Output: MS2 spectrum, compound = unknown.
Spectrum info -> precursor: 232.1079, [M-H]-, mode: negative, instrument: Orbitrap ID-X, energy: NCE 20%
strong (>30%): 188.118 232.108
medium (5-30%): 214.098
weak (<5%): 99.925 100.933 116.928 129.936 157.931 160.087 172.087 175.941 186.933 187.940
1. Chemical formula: C12H15N3O2
2. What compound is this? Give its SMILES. Cc1cc2nc(C)c(CCC(=O)O)c(C)n2n1
